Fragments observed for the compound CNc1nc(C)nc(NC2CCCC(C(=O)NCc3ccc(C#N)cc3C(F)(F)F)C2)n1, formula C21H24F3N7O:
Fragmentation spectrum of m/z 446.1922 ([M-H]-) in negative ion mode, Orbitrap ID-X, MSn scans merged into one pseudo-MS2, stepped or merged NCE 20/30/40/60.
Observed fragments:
80.0378	10
109.0770	15
120.0692	16
149.1083	68
159.0363	100
167.1189	41
168.1222	21
170.0218	9
386.1722	56
